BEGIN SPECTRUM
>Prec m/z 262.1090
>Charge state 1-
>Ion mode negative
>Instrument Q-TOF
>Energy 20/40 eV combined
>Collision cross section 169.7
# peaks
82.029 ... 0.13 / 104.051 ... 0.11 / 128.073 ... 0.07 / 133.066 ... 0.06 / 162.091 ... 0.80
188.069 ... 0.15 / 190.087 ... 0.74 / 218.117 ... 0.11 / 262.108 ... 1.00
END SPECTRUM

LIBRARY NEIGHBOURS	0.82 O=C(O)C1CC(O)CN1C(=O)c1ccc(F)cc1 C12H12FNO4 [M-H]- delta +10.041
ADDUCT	[M-H]-
CANDIDATE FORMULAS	C7H17N7O2S (-0.6 ppm), C14H17NO4 (+2.0 ppm), C11H18FNO5 (-2.4 ppm), C7H14F5N5 (-2.5 ppm); 14 CHNOPSFCl formulas within 10 ppm
FORMULA	C14H17NO4
RDBE	7
GROUPS	carboxylic acid, amide, benzene ring
SMILES	CCOC1CC1C(=O)NCc1cccc(C(=O)O)c1
